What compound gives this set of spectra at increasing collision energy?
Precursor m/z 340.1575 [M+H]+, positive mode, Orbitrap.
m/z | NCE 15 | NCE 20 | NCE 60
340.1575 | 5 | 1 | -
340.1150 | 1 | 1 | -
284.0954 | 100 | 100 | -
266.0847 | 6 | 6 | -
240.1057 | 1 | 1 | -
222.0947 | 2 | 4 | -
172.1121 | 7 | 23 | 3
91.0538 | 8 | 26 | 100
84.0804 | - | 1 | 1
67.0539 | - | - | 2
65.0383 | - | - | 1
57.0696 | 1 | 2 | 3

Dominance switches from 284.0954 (C13H18NO4S+) to 91.0538 (C7H7+) across the collision energy range.
Q: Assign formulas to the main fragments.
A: 284.0954 C13H18NO4S+; 91.0538 C7H7+
Q: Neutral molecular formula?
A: C17H25NO4S
Q: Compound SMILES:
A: CC(C)COC(=O)N1CCC(S(=O)(=O)Cc2ccccc2)CC1
Q: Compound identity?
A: isobutyl 4-(benzylsulfonyl)piperidine-1-carboxylate
